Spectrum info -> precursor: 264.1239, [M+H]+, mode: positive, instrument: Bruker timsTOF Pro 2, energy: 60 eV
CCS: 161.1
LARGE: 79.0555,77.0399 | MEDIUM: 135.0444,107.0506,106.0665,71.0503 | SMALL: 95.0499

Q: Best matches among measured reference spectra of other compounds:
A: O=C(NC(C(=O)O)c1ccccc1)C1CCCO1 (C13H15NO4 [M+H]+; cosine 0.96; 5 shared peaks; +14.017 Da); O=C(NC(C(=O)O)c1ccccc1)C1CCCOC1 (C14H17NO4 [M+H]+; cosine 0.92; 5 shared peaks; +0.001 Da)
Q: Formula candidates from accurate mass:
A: C14H17NO4 (+3.3 ppm), C8H18N5O3P (+7.2 ppm), C11H21NO4S (-9.5 ppm); 16 CHNOPSFCl formulas within 10 ppm
Q: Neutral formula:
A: C14H17NO4
Q: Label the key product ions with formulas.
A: 107.0506 C7H7O+, 106.0665 C7H8N+, 79.0555 C6H7+, 77.0399 C6H5+, 71.0503 C4H7O+
Q: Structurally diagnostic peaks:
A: 77.0399 = phenyl
Q: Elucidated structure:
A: O=C(CC1CCCO1)NC(C(=O)O)c1ccccc1
